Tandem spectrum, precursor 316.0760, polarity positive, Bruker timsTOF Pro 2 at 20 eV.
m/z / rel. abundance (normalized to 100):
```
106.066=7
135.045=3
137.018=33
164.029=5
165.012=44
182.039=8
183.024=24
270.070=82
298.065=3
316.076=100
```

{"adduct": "[M+H]+", "neutral_mass": "315.0678", "candidate_formulas": "C8H19ClN5O2PS (+0.5 ppm), C15H13N3O3S (+3.1 ppm), C10H20Cl2N3O2P (+5.4 ppm), C15H16ClF2NS (+8.6 ppm), C11H17Cl2F2N3O (-9.4 ppm); 62 CHNOPSFCl formulas within 10 ppm", "formula": "C15H13N3O3S", "name": "(2S)-2-(2-{imidazo[2,1-b][1,3]thiazol-6-yl}acetamido)-2-phenylacetic acid", "smiles": "O=C(Cc1cn2ccsc2n1)NC(C(=O)O)c1ccccc1"}
